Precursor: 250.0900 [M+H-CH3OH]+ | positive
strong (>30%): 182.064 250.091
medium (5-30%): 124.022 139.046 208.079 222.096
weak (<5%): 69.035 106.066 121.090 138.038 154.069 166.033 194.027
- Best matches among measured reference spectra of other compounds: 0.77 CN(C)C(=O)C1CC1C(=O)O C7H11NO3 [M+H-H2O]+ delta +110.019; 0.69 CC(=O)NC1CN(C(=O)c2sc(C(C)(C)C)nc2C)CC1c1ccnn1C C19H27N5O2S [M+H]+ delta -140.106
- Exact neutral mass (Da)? 281.1086
- What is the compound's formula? C14H19NO3S
- Fragment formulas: 222.096 C12H16NOS+; 208.079 C11H14NOS+; 194.027 C9H8NO2S+; 182.064 C9H12NOS+; 166.033 C8H8NOS+; 139.046 C7H9NS+
- Neutral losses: CO (carbon monoxide) to 222.096; C4H8 (butene) to 194.027
- In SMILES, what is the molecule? COC(=O)c1cc(C(C)(C)C)sc1NC(=O)C1CC1
- Which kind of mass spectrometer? Bruker timsTOF Pro 2
- CE: 20/40/60 eV combined
- Collision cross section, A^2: 170.2
